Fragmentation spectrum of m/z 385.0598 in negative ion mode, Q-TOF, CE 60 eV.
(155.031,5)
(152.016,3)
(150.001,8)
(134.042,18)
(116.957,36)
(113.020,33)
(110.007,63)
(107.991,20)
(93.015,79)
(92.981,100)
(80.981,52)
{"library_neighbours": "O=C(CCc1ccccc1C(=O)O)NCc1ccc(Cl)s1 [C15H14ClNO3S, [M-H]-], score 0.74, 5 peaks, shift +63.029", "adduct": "[M-H]-", "formula": "C17H17ClF2N2O2S", "rdbe": "9", "smiles": "O=C(CN1CCOC(c2ccc(F)cc2F)C1)NCc1ccc(Cl)s1"}
